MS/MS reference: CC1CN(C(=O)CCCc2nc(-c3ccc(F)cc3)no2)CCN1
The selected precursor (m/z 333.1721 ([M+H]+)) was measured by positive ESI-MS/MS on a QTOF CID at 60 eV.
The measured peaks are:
| m/z | rel. int. | ion |
|---|---|---|
| 84.0680 | 54 | C4H8N2+ |
| 84.0812 | 318 | C5H10N+ |
| 95.0295 | 522 | C6H4F+ |
| 98.0597 | 46 | C5H8NO+ |
| 99.0919 | 183 | C5H11N2+ |
| 101.1080 | 460 | C5H13N2+ |
| 110.0406 | 56 |  |
| 124.0559 | 40 |  |
| 135.0358 | 170 | C7H4FN2+ |
| 137.0516 | 999 | C7H6FN2+ |
| 148.0200 | 78 | C8H3FNO+ |
| 151.0673 | 56 | C8H8FN2+ |
| 163.0309 | 174 | C8H4FN2O+ |
| 169.1347 | 108 | C9H17N2O+ |
| 174.0361 | 54 | C10H5FNO+ |
| 191.0634 | 61 | C10H8FN2O+ |
CCS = 177.8
